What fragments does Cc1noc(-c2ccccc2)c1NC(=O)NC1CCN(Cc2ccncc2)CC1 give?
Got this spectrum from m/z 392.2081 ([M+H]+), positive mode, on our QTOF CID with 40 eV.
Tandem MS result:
#1 80.0506, 5.0%
#2 92.0506, 10.0%
#3 105.0345, 4.8%
#4 106.0661, 3.2%
#5 121.0769, 8.2%
#6 130.0659, 10.6%
#7 134.0608, 6.0%
#8 139.0873, 6.8%
#9 147.0924, 6.4%
#10 147.1048, 4.8%
#11 156.0452, 3.2%
#12 158.0608, 5.9%
#13 173.1085, 3.2%
#14 175.1236, 100.0%
#15 184.0400, 4.0%
#16 192.1503, 3.2%
#17 201.0666, 6.3%
#18 218.1297, 24.4%
#19 270.1245, 4.4%
CCS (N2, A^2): 195.2
